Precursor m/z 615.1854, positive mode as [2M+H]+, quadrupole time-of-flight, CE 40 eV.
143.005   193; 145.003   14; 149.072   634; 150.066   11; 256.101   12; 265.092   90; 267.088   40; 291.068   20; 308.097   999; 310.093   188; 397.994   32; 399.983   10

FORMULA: C15H15ClFN3O
SMILES: Clc1cc(CNC(=O)c2cc(C3CC3)n(C)n2)ccc1F
